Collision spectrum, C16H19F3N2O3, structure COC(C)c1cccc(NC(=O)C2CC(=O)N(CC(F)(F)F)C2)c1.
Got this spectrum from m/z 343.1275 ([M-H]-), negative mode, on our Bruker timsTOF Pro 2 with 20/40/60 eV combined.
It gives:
232.0978:100% "C13H14NO3-"; 343.1273:97% "C16H18F3N2O3-"; 204.1034:51% "C12H14NO2-"; 323.1215:28% "C16H17F2N2O3-"; 150.0928:22% "C9H12NO-"; 118.0664:19% "C8H8N-"; 160.0222:15%; 180.0281:12% "C6H5F3NO2-"; 112.0205:10% "C5H3FNO-"; 172.0774:9% "C11H10NO-"; 140.0151:5%; 120.0817:4% "C8H10N-"
Collision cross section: 184.8
